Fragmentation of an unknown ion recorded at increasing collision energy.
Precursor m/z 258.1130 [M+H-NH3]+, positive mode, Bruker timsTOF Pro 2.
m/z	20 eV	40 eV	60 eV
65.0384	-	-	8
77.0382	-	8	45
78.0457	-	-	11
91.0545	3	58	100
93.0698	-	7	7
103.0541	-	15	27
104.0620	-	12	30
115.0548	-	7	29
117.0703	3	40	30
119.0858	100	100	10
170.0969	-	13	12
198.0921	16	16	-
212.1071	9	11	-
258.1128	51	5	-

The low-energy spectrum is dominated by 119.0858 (C9H11+), the high-energy spectrum by 91.0545 (C7H7+).
formula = C15H18N2O3
smiles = Cc1cccc(CCNC(=O)CC2CC(=O)NC2=O)c1
